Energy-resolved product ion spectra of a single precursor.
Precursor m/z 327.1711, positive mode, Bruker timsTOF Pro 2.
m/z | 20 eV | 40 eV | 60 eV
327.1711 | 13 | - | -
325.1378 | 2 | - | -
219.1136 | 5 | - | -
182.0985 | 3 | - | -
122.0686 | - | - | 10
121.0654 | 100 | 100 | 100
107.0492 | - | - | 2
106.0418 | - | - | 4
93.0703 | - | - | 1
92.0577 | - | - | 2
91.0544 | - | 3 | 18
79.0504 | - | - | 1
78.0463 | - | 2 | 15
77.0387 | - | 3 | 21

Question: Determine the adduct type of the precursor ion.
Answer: [M+H]+
Question: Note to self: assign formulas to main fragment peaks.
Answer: 121.0654 C8H9O+, 91.0544 C7H7+, 78.0463 C6H6+, 77.0387 C6H5+
Question: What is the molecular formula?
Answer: C19H22N2O3
Question: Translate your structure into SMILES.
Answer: COc1ccc(CN(C)C(=O)NCC2Cc3ccccc3O2)cc1
